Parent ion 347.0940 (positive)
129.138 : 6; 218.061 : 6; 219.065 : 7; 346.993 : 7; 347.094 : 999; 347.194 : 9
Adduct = [M+H]+
Candidate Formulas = C21H15ClN2O (-1.6 ppm), C13H17Cl2FN6 (-2.5 ppm), C8H20Cl2N8OS (+2.7 ppm), C12H23ClO7S (+4.1 ppm); 55 CHNOPSFCl formulas within 5 ppm
Formula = C21H15ClN2O
Instrument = Orbitrap ID-X
Collision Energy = NCE 20
